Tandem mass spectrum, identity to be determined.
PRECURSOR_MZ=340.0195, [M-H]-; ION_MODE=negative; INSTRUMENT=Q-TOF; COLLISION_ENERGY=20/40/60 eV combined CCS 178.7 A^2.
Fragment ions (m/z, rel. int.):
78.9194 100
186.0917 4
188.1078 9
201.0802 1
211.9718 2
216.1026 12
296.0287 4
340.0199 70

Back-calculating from [M-H]-, 340.0195 + 1.0073 yields a neutral mass of 341.0268 Da.
Elemental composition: C14H16BrNO4, +1.5 ppm, RDBE 7.
With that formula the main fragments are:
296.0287 C13H15BrNO2-, loss of carbon dioxide (CO2)
216.1026 C13H14NO2-, loss of CHBrO2
188.1078 C12H14NO-, loss of C2HBrO3
186.0917 C12H12NO-, loss of C2H3BrO3
78.9194 Br-, loss of C14H15NO4; bromide
Each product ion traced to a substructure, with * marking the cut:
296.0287 *C1(C(=O)NC(C)c2ccc(OC)c(Br)c2)CC1
216.1026 *c1cc(C(C)NC(=O)C2(*)CC2)ccc1OC
Final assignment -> 1-{[1-(3-bromo-4-methoxyphenyl)ethyl]carbamoyl}cyclopropane-1-carboxylic acid, C14H16BrNO4, c1(OC)ccc(C(C)NC(=O)C2(C(=O)O)CC2)cc1Br
